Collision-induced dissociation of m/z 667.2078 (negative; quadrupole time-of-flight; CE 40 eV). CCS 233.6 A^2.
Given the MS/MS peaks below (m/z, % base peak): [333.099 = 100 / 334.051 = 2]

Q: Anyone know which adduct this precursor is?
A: [2M-H]-
Q: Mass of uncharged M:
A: 334.1066
Q: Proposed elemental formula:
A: C18H14N4O3
